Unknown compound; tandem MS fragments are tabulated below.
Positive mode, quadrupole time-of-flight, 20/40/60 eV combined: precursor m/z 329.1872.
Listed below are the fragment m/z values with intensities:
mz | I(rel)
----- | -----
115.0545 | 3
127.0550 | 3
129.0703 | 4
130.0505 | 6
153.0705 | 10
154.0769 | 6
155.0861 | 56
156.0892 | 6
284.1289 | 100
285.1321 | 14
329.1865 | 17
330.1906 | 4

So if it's [M+H]+, the molecule itself is 329.1872 - 1.0073 = 328.1799 Da.
Neutral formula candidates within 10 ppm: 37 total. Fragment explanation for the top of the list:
C10H26FN6O3P +3.4 ppm, 85%
C19H24N2O3 +3.8 ppm, 89%
C9H22F2N8O3 +5.0 ppm, 87%
Highest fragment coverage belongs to C19H24N2O3, which deviates by +3.8 ppm and has RDBE 9.
Observed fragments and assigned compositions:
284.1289 C17H18NO3+, loss of dimethylamine or ethylamine (C2H7N)
155.0861 C12H11+, loss of C7H14N2O3
154.0769 C12H10+, loss of C7H15N2O3
153.0705 C12H9+, loss of C7H16N2O3
130.0505 C5H8NO3+, loss of C14H17N
129.0703 C10H9+, loss of C9H16N2O3
127.0550 C10H7+, loss of C9H18N2O3
Parts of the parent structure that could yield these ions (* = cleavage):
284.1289 *CCN(CC(=O)O)C(=O)C(C)c1ccc2ccccc2c1
155.0861 *C(C)c1ccc2ccccc2c1
154.0769 *C(C)c1ccc2ccccc2c1
153.0705 *C(C)c1ccc2ccccc2c1
Our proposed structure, CC(C(=O)N(CCN(C)C)CC(=O)O)c1ccc2ccccc2c1, matches the formula C19H24N2O3.
